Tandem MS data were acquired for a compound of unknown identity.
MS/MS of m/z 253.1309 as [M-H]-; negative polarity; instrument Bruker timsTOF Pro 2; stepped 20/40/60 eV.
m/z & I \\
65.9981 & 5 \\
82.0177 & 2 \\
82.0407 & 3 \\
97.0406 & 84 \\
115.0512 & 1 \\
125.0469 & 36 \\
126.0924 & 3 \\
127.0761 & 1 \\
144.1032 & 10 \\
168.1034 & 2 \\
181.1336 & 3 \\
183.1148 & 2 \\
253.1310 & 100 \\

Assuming [M-H]-, subtracting the adduct gives 253.1309 + 1.0073 = 254.1382 Da for the neutral.
There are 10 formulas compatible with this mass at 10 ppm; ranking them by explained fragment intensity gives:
C11H18N4O3 +1.1 ppm, 100%
C9H15FN8 -8.6 ppm, 86%
C9H23N2O4P -5.4 ppm, 36%
C10H23ClN2O3 -6.1 ppm, 30%
The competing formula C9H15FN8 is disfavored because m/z 144.1032, explained by C11H18N4O3 as C7H14NO2-, is not a subformula ion of it.
C11H18N4O3 (+1.1 ppm, RDBE 5) gives the best fit to the product ions.
Sub-formulas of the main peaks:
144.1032 C7H14NO2-, loss of C4H3N3O
125.0469 C4H5N4O-, loss of C7H12O2
Fragment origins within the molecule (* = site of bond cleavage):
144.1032 *NC(CC)(CC)CC(=O)O
125.0469 *NC(=O)c1cn(C)nn1
Our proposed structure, CCC(CC)(CC(=O)O)NC(=O)c1cn(C)nn1, matches the formula C11H18N4O3.
